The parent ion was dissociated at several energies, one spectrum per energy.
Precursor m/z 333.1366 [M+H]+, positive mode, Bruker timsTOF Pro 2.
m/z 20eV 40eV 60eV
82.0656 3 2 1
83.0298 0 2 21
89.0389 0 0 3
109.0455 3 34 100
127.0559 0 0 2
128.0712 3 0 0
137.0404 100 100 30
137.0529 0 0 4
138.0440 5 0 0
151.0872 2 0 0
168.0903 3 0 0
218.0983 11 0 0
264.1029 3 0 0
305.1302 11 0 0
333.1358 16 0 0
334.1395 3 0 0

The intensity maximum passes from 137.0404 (C8H6FO+) at low energy to 109.0455 (C7H6F+) at high energy.
Propose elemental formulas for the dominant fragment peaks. 218.0983 C13H13FNO+, 137.0404 C8H6FO+, 109.0455 C7H6F+. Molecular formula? C16H17FN4O3. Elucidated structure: Cc1ccc(C(=O)NC2CC(C(=O)O)CC2n2ccnn2)cc1F.
